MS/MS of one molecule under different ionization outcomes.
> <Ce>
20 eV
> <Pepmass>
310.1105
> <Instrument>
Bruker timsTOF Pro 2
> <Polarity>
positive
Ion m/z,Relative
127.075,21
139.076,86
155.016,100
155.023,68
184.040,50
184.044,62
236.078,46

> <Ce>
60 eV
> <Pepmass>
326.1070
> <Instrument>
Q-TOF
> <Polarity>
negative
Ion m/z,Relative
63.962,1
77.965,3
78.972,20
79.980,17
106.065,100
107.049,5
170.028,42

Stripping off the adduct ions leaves 327.1138 from 310.1105 as [M+H-H2O]+; 327.1143 from 326.1070 as [M-H]-.
What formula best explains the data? C15H21NO5S. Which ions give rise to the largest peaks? from the [M-H]- precursor, 170.028 C7H8NO2S-; 107.049 C7H7O-; 106.065 C7H8N-; 79.980 H2NO2S-; 78.972 HNO2S-. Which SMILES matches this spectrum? Cc1cccc(S(=O)(=O)NCC(C(=O)O)C2CCOCC2)c1.
